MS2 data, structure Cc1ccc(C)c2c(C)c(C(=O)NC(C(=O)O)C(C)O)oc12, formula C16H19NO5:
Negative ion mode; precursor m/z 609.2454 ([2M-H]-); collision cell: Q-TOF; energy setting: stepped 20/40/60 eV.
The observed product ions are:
159.0809;22 "C11H11O-", 216.1039;9 "C13H14NO2-", 242.1180;8 "C15H16NO2-", 260.0927;28 "C14H14NO4-", 304.1186;100 "C16H18NO5-"
Ion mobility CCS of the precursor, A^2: 233.5
